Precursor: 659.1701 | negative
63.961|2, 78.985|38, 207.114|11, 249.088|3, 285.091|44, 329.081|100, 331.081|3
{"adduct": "[2M-H]-", "formula": "C13H18N2O6S", "fragments": "329.081 C13H17N2O6S-; 285.091 C12H17N2O4S-; 249.088 C12H13N2O4-; 207.114 C11H15N2O2-; 78.985 CH3O2S-", "name": "5-{[(1-methanesulfonylpiperidin-2-yl)formamido]methyl}furan-2-carboxylic acid", "smiles": "CS(=O)(=O)N1CCCCC1C(=O)NCc1ccc(C(=O)O)o1", "instrument": "Bruker timsTOF Pro 2", "collision_energy": "40 eV", "ccs": "242.0"}
